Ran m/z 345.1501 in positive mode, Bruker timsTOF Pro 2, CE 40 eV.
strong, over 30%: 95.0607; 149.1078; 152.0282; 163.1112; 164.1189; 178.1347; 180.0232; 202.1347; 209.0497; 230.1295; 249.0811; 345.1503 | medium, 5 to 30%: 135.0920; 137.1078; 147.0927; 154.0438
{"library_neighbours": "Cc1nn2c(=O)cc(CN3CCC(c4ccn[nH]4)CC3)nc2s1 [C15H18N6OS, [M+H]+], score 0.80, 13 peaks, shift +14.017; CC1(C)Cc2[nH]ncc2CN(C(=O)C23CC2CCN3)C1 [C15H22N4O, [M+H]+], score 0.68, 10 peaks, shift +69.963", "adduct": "[M+H]+", "neutral_mass": "344.1419", "formula": "C16H20N6OS", "fragments": "249.0811 C11H13N4OS+, 209.0497 C8H9N4OS+, 180.0232 C7H6N3OS+, 178.1347 C10H16N3+, 164.1189 C9H14N3+, 152.0282 C6H6N3S+, 149.1078 C9H13N2+, 95.0607 C5H7N2+", "groups": "tertiary amine, piperidine, pyrazole, pyrimidine", "smiles": "Cc1cc(C2CCCN(Cc3cc(=O)n4nc(C)sc4n3)C2)n[nH]1"}
